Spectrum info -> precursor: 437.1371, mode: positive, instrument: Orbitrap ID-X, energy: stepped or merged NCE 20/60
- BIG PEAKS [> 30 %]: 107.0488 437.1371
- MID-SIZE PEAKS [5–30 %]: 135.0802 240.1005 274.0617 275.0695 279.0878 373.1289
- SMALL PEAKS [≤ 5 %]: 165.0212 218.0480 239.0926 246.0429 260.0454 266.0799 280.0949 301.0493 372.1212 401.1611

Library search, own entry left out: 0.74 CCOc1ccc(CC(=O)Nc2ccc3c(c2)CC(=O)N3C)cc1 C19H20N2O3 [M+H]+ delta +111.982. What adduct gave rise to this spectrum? [M+H]+. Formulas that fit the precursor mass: C23H21ClN4O3 (-0.9 ppm), C19H30FO4PS2 (-2.0 ppm), C11H23F2N6O8P (+3.5 ppm), C14H30Cl2N4O5S (-3.6 ppm); 128 CHNOPSFCl formulas within 5 ppm. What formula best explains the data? C23H21ClN4O3. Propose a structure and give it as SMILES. CCOc1ccc(CC(=O)Nc2cc(-c3cn4nc(OC)ccc4n3)ccc2Cl)cc1.
